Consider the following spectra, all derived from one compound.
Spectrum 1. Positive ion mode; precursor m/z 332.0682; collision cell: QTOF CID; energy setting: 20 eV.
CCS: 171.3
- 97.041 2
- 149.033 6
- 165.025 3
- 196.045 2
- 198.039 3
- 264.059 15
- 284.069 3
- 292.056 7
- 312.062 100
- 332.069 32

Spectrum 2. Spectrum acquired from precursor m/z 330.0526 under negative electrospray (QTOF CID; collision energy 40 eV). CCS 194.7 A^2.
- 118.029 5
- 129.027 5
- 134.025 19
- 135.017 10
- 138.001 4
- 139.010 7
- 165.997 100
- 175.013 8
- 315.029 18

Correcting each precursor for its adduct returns 331.0609 from 332.0682 as [M+H]+, 331.0599 from 330.0526 as [M-H]-.
1. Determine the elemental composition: C13H12F3N3O2S
2. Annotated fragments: from the [M+H]+ precursor, 312.062 C13H12F2N3O2S+, 292.056 C13H11FN3O2S+, 264.059 C12H11FN3OS+, 149.033 C5H4F3N2+
3. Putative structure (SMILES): CS(=O)c1cccc(NC(=O)Cn2ccc(C(F)(F)F)n2)c1
